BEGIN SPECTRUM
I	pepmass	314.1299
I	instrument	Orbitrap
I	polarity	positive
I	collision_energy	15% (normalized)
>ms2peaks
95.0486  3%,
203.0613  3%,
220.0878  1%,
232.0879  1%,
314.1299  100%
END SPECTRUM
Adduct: [M+H]+. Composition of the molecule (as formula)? C17H16FN3O2. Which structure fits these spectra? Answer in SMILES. Cn1nc(-c2ccc(F)cc2)cc1C(=O)NCCc1ccoc1.
